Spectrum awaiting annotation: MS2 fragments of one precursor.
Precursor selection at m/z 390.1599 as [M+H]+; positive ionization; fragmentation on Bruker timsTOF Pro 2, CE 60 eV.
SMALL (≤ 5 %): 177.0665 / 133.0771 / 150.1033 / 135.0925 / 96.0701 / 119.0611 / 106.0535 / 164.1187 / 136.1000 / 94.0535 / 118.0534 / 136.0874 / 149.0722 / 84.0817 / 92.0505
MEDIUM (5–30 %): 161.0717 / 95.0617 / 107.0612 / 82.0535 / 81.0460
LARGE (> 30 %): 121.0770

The [M+H]+ assignment implies a neutral mass of 390.1599 - 1.0073 = 389.1526 Da.
Formula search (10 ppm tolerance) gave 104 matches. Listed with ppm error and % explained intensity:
C18H20F5N3O -0.1 ppm, 100%
C16H17F2N9O +0.5 ppm, 100%
C18H23N5O3S +1.2 ppm, 100%
Fragment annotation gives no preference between C18H23N5O3S and C18H20F5N3O; C18H23N5O3S is the formula (+1.2 ppm, RDBE 10).
Explained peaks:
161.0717 C9H9N2O+, loss of C9H15N3O2S
150.1033 C8H12N3+, loss of C10H12N2O3S
135.0925 C8H11N2+, loss of C10H13N3O3S
133.0771 C8H9N2+, loss of C10H15N3O3S
121.0770 C7H9N2+, loss of C11H15N3O3S
107.0612 C6H7N2+, loss of C12H17N3O3S
95.0617 C5H7N2+, loss of C13H17N3O3S
82.0535 C4H6N2+, loss of C14H18N3O3S
81.0460 C4H5N2+, loss of C14H19N3O3S
Fragment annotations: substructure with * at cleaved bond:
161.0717 *c1ccc2c(c1)n(C)c(=O)n2C
150.1033 *N(*)CC1CCc2nccn2C1
135.0925 *CC1CCc2nccn2C1
133.0771 *CC1CCc2nccn2C1
Note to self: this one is CN(CC1CCc2nccn2C1)S(=O)(=O)c1ccc2c(c1)n(C)c(=O)n2C, C18H23N5O3S.
